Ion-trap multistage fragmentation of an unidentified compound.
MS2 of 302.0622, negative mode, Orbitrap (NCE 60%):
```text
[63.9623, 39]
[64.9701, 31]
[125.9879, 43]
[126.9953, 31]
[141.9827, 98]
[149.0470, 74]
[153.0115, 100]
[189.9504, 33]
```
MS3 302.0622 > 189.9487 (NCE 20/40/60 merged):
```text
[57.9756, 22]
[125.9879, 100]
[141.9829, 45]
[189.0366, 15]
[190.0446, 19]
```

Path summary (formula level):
C13H17ClNO3S- -(C7H14N)-> C6H3ClO3S-
- Ion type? [M-H]-
- Deduce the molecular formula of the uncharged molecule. C13H18ClNO3S
- What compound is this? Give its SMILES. CCOc1cc(S(=O)(=O)NC2CCCC2)ccc1Cl
- Putative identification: 4-chloro-N-cyclopentyl-3-ethoxybenzenesulfonamide
